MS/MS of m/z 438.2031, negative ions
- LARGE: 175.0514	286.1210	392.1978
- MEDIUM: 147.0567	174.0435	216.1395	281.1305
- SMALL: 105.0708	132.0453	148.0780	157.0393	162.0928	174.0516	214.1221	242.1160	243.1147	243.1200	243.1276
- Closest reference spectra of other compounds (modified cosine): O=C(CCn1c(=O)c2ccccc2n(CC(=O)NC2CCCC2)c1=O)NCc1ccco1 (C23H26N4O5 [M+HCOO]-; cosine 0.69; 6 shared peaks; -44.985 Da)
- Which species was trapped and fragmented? [M+HCOO]-
- What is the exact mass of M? 393.2052
- Formulas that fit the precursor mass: C23H27N3O3 (-0.9 ppm), C11H30F2N7O4P (-4.1 ppm), C21H32NO4P (-5.1 ppm), C15H31F4N3O2S (-6.1 ppm), C20H37Cl2NS (+6.4 ppm); 63 CHNOPSFCl formulas within 10 ppm
- Formula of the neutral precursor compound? C23H27N3O3
- Assign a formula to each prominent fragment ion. 392.1978 C23H26N3O3-; 286.1210 C15H16N3O3-; 216.1395 C14H18NO-; 175.0514 C9H7N2O2-; 148.0780 C9H10NO-; 147.0567 C8H7N2O-
- Structure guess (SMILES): Cc1cc(C)cc(C(=O)N2CCCCC2C(=O)NCc2cccc(C(N)=O)c2)c1
- MS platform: Bruker timsTOF Pro 2
- Which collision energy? 40 eV
- Collision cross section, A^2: 201.6
